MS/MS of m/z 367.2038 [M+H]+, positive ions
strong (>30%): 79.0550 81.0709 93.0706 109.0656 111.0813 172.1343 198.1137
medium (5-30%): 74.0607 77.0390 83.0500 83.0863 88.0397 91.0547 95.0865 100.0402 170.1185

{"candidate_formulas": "C21H31ClO3 (+1.0 ppm), C19H27FN2O4 (+2.8 ppm), C15H32ClN4O2P (+3.8 ppm), C14H28ClFN6O2 (+5.2 ppm); 49 CHNOPSFCl formulas within 10 ppm", "formula": "C19H27FN2O4", "diagnostic_ions": "91.0547 = benzyl/tropylium; 77.0390 = phenyl", "smiles": "COC(CNC(=O)N1CCOCC2(CCOCC2)C1)c1ccc(F)cc1", "name": "N-[2-(4-fluorophenyl)-2-methoxyethyl]-3,8-dioxa-11-azaspiro[5.6]dodecane-11-carboxamide", "instrument": "Bruker timsTOF Pro 2", "collision_energy": "40 eV", "ccs": "181.4"}
